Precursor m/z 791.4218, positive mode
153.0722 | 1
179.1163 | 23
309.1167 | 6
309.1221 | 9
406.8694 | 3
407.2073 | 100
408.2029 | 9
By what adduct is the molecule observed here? [2M+Na]+
What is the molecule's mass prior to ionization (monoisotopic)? 384.2161
Proposed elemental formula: C21H28N4O3
The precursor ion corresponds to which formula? C42H56N8NaO6+
Fragment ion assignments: 309.1221 C16H18N2NaO3+; 179.1163 C8H16N2NaO+
Which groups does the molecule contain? amide; tertiary amine; benzene ring; morpholine
Annotation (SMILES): CC(C)(C)c1noc(-c2ccccc2C(=O)NCC2CN(C3CC3)CCO2)n1
Instrument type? Bruker timsTOF Pro 2
Collision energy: 60 eV
Collision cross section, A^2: 283.0
